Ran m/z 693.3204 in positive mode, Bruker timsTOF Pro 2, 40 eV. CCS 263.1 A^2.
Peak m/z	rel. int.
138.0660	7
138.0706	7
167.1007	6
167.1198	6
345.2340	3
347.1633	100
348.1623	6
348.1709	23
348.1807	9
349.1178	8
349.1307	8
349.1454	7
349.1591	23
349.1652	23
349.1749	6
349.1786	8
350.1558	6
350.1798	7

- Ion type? [2M+H]+
- Mass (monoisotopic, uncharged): 346.1560
- Suggest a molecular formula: C18H23ClN4O
- Precursor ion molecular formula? C36H47Cl2N8O2+
- Fragmentation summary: 347.1633 C18H24ClN4O+, 138.0660 C6H8N3O+
- Name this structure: 5-amino-N-[(2-chlorophenyl)methyl]-N-cyclopentyl-1,3-dimethyl-1H-pyrazole-4-carboxamide
- Please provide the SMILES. C1CCCC1N(Cc1ccccc1Cl)C(=O)c1c(C)nn(C)c1N
